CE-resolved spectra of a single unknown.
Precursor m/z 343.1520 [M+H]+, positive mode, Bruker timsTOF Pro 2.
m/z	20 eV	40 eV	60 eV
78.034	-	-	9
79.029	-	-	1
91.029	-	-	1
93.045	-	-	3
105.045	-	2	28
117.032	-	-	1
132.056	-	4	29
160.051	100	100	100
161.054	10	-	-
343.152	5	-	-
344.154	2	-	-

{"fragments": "160.051 C8H6N3O+, 132.056 C7H6N3+, 105.045 C6H5N2+", "formula": "C16H18N6O3", "smiles": "Cc1ccn2ncc(C(=O)N3CC(C)OC(c4nc(C)no4)C3)c2n1"}
